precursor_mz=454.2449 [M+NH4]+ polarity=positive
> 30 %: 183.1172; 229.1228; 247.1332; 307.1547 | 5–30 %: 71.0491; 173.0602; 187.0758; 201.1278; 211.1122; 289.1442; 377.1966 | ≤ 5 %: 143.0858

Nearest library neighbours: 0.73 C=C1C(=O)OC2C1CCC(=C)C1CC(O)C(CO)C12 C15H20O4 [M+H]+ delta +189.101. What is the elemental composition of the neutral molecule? C23H32O8. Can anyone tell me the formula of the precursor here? C23H36NO8+. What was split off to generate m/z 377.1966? C2H7NO2. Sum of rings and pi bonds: 8. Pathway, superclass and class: Terpenoids; Sesquiterpenoids. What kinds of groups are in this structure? ester; lactone. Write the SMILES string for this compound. C=C1C(=O)OC2CC(COC(=O)C(C)C)=C(C(C)CCCOC(C)=O)C(OC(C)=O)C12. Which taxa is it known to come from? Eriophyllum lanatum. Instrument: Orbitrap ID-X. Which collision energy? 20% (normalized).
